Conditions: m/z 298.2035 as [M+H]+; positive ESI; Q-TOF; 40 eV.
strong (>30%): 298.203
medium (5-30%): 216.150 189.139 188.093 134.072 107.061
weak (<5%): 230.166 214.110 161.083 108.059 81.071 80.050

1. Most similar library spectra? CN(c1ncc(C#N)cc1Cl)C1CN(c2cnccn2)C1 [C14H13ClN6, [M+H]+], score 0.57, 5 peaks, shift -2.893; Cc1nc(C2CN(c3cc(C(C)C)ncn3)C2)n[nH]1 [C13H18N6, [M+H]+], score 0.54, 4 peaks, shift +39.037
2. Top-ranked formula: C17H23N5
3. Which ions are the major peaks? 216.150 C13H18N3+; 188.093 C9H10N5+; 134.072 C7H8N3+; 80.050 C5H6N+
4. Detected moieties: piperidine; imidazole
5. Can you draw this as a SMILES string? Cc1nccn1-c1cncc(N2CCC3(CCCC3)CC2)n1
